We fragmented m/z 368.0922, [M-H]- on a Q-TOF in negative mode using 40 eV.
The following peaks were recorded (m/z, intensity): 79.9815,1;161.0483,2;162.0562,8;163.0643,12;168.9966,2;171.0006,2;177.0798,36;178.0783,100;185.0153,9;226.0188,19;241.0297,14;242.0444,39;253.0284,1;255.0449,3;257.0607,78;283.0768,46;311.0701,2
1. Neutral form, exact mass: 369.0995
2. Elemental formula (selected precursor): C15H18N3O6S-
3. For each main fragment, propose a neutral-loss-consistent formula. 283.0768 C12H15N2O4S-, 257.0607 C10H13N2O4S-, 241.0297 C9H9N2O4S-, 226.0188 C9H8NO4S-, 177.0798 C10H11NO2-
4. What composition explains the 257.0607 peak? C10H13N2O4S-
5. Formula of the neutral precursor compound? C15H19N3O6S
6. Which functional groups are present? amide; imide; methoxy; sulfonamide; benzene ring
7. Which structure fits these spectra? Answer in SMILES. COc1ccc(S(=O)(=O)NC2CC(=O)N(C)C2=O)cc1C(=O)N(C)C
8. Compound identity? 2-methoxy-N,N-dimethyl-5-[(1-methyl-2,5-dioxopyrrolidin-3-yl)sulfamoyl]benzamide
